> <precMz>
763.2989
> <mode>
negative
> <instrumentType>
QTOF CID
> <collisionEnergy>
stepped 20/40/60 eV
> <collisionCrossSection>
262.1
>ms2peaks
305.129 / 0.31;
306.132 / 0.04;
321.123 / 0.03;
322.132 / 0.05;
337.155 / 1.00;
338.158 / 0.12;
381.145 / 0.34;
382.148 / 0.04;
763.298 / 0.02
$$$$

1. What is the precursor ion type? [2M-H]-
2. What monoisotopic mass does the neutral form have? 382.1529
3. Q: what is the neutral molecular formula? C21H22N2O5
4. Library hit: 2-(3-{[2-methoxy-5-(pyrrolidine-1-carbonyl)phenyl]carbamoyl}phenyl)acetic acid
5. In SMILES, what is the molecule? c1(CC(=O)O)cccc(C(=O)Nc2cc(C(=O)N3CCCC3)ccc2OC)c1
